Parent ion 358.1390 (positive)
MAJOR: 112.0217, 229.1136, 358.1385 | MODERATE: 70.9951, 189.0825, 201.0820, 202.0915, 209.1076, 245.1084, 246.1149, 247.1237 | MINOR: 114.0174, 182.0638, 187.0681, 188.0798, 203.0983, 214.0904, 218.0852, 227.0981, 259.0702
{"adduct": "[M+H]+", "neutral_mass": "357.1311", "candidate_formulas": "C19H20FN3OS (+1.7 ppm), C18H19N3O5 (-2.1 ppm), C11H16F5N7O (-5.4 ppm), C19H15N7O (-5.8 ppm); 75 CHNOPSFCl formulas within 10 ppm", "formula": "C19H20FN3OS", "precursor_ion": "C19H21FN3OS+", "fragments": "229.1136 C14H14FN2+; 189.0825 C11H10FN2+; 112.0217 C5H6NS+", "smiles": "s1cc(COC2CCN(c3cc(C)nc4ccc(F)cc34)C2)nc1C", "instrument": "Bruker timsTOF Pro 2", "collision_energy": "40 eV", "ccs": "182.3"}
